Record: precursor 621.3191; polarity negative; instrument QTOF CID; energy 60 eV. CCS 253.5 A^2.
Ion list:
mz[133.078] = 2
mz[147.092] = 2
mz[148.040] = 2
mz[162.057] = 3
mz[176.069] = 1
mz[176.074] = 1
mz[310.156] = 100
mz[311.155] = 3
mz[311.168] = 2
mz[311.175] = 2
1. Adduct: [2M-H]-
2. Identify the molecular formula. C18H21N3O2
3. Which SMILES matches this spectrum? Cc1cccc(N2CCN(C(=O)c3cccc(O)c3)C(C)C2)n1
